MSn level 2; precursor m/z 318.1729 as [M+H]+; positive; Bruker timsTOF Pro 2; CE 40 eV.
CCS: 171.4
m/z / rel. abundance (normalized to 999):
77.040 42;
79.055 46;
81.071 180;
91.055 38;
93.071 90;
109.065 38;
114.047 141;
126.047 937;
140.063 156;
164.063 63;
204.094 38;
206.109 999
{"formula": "C16H20FN5O", "fragments": "206.109 C11H13FN3+, 140.063 C6H7FN3+, 126.047 C5H5FN3+, 114.047 C4H5FN3+, 81.071 C6H9+", "rdbe": "9", "smiles": "N1(c2ncc(F)cn2)CC2CCCC2(c2nc(C(C)C)no2)C1"}
